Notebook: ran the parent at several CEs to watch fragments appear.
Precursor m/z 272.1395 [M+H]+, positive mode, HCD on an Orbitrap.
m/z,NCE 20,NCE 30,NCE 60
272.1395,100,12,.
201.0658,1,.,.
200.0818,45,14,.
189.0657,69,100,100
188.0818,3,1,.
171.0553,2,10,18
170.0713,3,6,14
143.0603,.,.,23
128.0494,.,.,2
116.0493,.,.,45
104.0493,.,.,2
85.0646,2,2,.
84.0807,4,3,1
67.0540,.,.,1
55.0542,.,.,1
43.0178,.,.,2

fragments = 200.0818 C11H10N3O+, 171.0553 C10H7N2O+, 170.0713 C10H8N3+, 143.0603 C9H7N2+
formula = C15H17N3O2
smiles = CC1(CNC(=O)c2cnc(-c3ccccc3)[nH]2)COC1
name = N-[(3-methyloxetan-3-yl)methyl]-2-phenyl-1H-imidazole-4-carboxamide
